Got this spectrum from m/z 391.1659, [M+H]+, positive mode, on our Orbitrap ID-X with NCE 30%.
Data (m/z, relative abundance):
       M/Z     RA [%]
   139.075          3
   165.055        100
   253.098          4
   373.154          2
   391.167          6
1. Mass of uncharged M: 390.1580
2. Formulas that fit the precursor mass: C20H23FN2O5 (-1.2 ppm), C13H26ClF3N6S (+1.5 ppm), C23H22N2O4 (+1.7 ppm); 56 CHNOPSFCl formulas within 5 ppm
3. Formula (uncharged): C23H22N2O4
4. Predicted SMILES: COc1cccc(OC)c1C(=O)Nc1cccc(NC(=O)c2ccccc2C)c1
